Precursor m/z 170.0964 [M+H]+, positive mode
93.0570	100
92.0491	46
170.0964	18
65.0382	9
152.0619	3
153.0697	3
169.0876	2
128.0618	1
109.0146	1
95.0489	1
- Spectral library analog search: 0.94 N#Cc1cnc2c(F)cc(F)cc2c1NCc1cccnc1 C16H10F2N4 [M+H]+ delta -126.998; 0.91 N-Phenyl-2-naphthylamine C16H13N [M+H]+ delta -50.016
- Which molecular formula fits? C12H11N
- Which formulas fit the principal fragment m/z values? 152.0619 C12H8+; 93.0570 C6H7N+; 92.0491 C6H6N+
- What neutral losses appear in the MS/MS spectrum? C6H6 (benzene) to 92.0491
- From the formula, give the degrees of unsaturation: 8
- Moieties: aniline nitrogen, benzene ring
- 2D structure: c1ccc(Nc2ccccc2)cc1
- Known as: Diphenylamine
- Instrument: Orbitrap ID-X
- Energy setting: NCE 45
